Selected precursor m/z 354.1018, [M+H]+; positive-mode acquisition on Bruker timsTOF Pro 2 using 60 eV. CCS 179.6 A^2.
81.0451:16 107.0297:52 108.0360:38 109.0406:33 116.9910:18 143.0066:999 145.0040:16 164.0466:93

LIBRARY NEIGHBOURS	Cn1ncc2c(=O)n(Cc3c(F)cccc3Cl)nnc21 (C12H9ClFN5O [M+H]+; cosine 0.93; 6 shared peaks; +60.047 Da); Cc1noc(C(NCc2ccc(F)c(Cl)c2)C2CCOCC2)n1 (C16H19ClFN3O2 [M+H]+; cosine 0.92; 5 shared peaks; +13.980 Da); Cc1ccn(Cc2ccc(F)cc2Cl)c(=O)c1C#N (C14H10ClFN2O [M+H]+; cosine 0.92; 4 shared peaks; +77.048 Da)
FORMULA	C16H17ClFN3O3
FRAGMENTS	143.0066 C7H5ClF+; 108.0360 C7H5F+; 107.0297 C7H4F+
GROUPS	carboxylic acid; amide; benzene ring; pyrazole; aryl fluoride; aryl chloride
SMILES	CCCN(Cc1c(F)cccc1Cl)C(=O)c1cc(C(=O)O)nn1C
